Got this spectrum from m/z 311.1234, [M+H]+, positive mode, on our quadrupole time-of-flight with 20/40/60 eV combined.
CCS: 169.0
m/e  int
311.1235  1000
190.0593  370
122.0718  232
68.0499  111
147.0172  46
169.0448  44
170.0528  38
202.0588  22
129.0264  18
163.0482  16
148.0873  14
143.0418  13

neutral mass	310.1154
precursor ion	C13H14F3N6+
formula	C13H13F3N6
smiles	FC(F)(F)c1ccnc(N2CCn3c(nnc3C3CC3)C2)n1
